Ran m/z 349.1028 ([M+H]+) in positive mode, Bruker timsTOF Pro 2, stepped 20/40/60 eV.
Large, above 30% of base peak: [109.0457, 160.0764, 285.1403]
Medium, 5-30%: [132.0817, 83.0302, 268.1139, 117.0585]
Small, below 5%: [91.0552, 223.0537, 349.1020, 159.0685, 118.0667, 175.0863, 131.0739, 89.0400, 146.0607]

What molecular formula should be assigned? C17H17FN2O3S. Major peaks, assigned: 223.0537 C10H11N2O2S+; 109.0457 C7H6F+. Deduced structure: O=C1Cc2ccccc2N1CCNS(=O)(=O)Cc1cccc(F)c1.
